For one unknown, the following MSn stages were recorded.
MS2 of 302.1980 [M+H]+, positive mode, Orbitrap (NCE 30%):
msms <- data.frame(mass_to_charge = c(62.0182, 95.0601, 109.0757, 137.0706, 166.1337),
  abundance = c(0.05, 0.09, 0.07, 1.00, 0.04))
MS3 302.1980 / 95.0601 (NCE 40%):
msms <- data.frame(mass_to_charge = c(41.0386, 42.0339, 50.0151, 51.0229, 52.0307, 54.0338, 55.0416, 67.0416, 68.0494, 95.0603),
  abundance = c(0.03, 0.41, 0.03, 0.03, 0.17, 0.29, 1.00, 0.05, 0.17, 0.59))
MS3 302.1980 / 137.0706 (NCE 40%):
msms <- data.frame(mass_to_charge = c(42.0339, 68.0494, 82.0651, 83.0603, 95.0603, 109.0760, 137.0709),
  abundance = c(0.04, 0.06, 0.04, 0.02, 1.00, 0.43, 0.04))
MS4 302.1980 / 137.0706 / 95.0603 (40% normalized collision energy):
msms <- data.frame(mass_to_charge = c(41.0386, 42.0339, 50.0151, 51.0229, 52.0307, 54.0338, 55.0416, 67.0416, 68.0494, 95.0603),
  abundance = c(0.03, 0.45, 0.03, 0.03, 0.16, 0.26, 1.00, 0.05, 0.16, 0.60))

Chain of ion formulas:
C16H24N5O+, minus C11H17N3O gives C5H7N2+
C16H24N5O+, minus C9H15N3 gives C7H9N2O+, minus C2H2O gives C5H7N2+
formula	C16H23N5O
smiles	Cc1cc(C2CCN(C(=O)CCc3ccn(C)n3)CC2)n[nH]1
